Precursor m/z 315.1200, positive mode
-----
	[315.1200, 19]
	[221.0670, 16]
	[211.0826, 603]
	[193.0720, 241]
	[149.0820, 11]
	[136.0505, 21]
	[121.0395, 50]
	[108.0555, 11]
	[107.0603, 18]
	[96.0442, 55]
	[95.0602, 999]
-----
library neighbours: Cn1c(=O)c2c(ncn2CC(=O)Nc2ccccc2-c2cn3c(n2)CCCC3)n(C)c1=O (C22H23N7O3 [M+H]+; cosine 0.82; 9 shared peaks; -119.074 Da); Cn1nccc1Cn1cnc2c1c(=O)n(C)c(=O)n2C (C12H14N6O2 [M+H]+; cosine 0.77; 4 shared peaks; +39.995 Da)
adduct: [M+H]+
formula: C14H14N6O3
precursor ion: C14H15N6O3+
fragments: 193.0720 C8H9N4O2+, 121.0395 C6H5N2O+, 95.0602 C5H7N2+
smiles: Cn1c(=O)c2c(ncn2CC(=O)Nc2ccncc2)n(C)c1=O
instrument: Orbitrap ID-X
collision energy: NCE 45%
